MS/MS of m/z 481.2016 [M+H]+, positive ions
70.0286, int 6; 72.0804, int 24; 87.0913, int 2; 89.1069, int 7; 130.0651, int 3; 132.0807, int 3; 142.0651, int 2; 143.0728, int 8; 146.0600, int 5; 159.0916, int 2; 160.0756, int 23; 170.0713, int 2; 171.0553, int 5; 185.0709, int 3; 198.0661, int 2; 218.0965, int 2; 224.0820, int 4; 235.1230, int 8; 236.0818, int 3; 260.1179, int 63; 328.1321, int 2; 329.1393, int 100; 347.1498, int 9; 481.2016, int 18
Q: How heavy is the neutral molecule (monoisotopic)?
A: 480.1944
Q: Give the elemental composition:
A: C24H28N6O3S
Q: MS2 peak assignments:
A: 224.0820 C13H10N3O+; 185.0709 C11H9N2O+; 171.0553 C10H7N2O+; 146.0600 C9H8NO+; 130.0651 C9H8N+; 89.1069 C4H13N2+; 72.0804 C4H10N+
Q: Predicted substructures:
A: tertiary amine; aniline nitrogen; sulfonamide; benzene ring; indole; pyrimidine
Q: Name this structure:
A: Sulfatinib
Q: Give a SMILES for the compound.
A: Cc1cc2cc(Oc3ccnc(Nc4cccc(CS(=O)(=O)NCCN(C)C)c4)n3)ccc2[nH]1
Q: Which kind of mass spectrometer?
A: Orbitrap ID-X, MSn scans merged into one pseudo-MS2
Q: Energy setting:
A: stepped or merged NCE 20/30/40/60
